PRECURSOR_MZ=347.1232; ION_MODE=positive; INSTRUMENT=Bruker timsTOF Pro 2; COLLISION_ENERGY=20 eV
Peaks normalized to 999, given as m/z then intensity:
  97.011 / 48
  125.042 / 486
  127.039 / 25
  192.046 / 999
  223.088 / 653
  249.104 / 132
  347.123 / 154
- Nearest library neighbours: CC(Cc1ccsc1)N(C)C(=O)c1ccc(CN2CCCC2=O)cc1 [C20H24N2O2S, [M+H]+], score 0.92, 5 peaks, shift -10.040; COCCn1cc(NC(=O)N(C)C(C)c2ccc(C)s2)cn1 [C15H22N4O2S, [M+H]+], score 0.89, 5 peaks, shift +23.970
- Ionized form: [M+H]+
- Candidate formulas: C18H19FN2O2S (+2.3 ppm), C16H21F2O4P (+4.0 ppm), C13H28ClO4PS (+7.2 ppm), C11H24FN2O5PS (+9.1 ppm), C17H18F4O3 (-9.5 ppm); 89 CHNOPSFCl formulas within 10 ppm
- What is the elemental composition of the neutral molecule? C18H19FN2O2S
- Which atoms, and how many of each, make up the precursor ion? C18H20FN2O2S+
- MS2 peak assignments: 223.088 C11H12FN2O2+; 192.046 C10H7FNO2+; 125.042 C7H9S+
- Elucidated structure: CC(Cc1cccs1)N(C)C(=O)c1cc2c(cc1F)NC(=O)CC2
